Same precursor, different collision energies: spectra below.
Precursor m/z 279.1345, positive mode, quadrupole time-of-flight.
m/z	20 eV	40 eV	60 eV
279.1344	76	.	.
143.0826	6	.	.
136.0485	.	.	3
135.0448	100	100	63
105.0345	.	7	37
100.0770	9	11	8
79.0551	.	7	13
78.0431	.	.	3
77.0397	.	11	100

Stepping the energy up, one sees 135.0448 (C8H7O2+) lose its lead to 77.0397 (C6H5+).
Which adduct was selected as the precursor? [M+H]+
Which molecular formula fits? C14H18N2O4
Resolved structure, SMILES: CN1CCOC(C(=O)NCc2cccc3c2OCO3)C1
Q: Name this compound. N-[(1,3-dioxaindan-4-yl)methyl]-4-methylmorpholine-2-carboxamide
